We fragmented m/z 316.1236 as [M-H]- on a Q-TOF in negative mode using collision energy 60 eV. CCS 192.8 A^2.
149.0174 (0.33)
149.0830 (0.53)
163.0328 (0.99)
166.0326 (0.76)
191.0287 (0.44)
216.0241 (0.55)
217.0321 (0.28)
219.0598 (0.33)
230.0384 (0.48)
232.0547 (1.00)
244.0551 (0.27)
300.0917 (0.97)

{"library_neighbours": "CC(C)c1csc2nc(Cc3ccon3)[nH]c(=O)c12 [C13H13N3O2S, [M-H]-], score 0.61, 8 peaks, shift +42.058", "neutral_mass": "317.1310", "candidate_formulas": "C15H19N5OS (-0.5 ppm), C14H21ClFN3O2 (+0.8 ppm), C7H21ClFN9S (-1.4 ppm), C9H22Cl2FN7 (+3.5 ppm); 40 CHNOPSFCl formulas within 10 ppm", "formula": "C15H19N5OS", "smiles": "CC(C)c1nnc(Cc2nc3scc(C(C)C)c3c(=O)[nH]2)[nH]1", "name": "5-(propan-2-yl)-2-{[5-(propan-2-yl)-4H-1,2,4-triazol-3-yl]methyl}-3H,4H-thieno[2,3-d]pyrimidin-4-one"}
